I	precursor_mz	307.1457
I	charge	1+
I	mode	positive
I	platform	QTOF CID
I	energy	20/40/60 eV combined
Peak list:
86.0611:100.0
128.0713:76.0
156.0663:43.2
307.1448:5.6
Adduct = [M+H]+
Formula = C16H19FN2O3
Fragments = 156.0663 C7H10NO3+; 128.0713 C6H10NO2+; 86.0611 C4H8NO+
Smiles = CC(=O)N1CCOCC1C(=O)Nc1ccc(C2CC2)c(F)c1
